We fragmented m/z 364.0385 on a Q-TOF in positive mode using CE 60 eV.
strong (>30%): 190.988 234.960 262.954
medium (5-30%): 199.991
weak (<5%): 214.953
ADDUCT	[M+H]+
FORMULA	C15H13ClF3NO2S
FRAGMENTS	262.954 C10H3ClF3OS+; 234.960 C9H3ClF3S+
SMILES	CC1(O)CCN(C(=O)c2sc3cc(C(F)(F)F)ccc3c2Cl)C1
NAME	1-[3-chloro-6-(trifluoromethyl)-1-benzothiophene-2-carbonyl]-3-methylpyrrolidin-3-ol
